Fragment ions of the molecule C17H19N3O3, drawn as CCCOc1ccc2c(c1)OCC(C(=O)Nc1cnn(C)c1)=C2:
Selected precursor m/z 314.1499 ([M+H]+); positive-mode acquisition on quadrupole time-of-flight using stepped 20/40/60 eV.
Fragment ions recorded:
77.040, 2 <C6H5+> / 91.055, 9 <C7H7+> /
103.055, 4 <C8H7+> / 119.050, 4 <C8H7O+> /
124.051, 12 <C5H6N3O+> / 131.050, 7 <C9H7O+> /
147.045, 33 <C9H7O2+> / 162.067, 10 <C8H8N3O+> /
175.040, 100 <C10H7O3+> / 217.086, 52 <C13H13O3+> /
314.151, 12 <C17H20N3O3+>
